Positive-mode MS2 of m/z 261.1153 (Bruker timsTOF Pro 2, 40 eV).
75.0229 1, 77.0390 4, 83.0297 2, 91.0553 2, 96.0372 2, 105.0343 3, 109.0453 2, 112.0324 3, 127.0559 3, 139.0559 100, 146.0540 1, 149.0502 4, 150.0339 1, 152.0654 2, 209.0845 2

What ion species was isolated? [M+H]+
Calc. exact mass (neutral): 260.1073
Which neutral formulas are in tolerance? C13H13FN4O (+2.6 ppm), C16H12N4 (+7.0 ppm), C14H22Cl2 (-7.0 ppm), C9H19ClF2N2O2 (-8.8 ppm), C8H16N6O2S (+9.5 ppm); 19 CHNOPSFCl formulas within 10 ppm
Write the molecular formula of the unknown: C13H13FN4O
Assigned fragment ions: 139.0559 C8H8FO+; 77.0390 C6H5+
Substructure-indicative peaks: 109.0453 = fluorobenzyl, 77.0390 = phenyl
Write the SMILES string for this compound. CC#CCn1nnnc1Cc1ccc(OC)c(F)c1
